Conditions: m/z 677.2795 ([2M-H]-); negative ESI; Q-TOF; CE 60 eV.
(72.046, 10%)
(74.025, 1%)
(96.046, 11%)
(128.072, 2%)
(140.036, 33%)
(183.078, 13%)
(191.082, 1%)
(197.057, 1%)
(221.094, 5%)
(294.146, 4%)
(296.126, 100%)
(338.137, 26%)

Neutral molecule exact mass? 339.1430. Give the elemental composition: C15H21N3O6. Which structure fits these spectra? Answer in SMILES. CC(=O)N(CC(=O)O)CC1CN(C(=O)c2c(C)noc2C)CCO1.
